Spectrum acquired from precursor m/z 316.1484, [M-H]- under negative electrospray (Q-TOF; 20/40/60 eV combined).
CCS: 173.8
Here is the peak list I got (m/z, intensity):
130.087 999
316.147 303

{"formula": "C14H21F2N3O3", "fragments": "130.087 C6H12NO2-", "smiles": "CCCC(C)(NC(=O)Cc1c(C)nn(C(F)F)c1C)C(=O)O"}
